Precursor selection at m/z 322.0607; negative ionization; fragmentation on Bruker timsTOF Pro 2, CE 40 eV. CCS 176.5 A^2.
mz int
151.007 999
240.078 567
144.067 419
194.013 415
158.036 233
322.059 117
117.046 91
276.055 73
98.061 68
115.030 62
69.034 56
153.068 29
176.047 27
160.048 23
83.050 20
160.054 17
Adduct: [M-H]-
Formula: C14H14ClN3O4
Smiles: O=C(c1cnn2cccc(Cl)c12)N1CCC(O)(C(=O)O)CC1
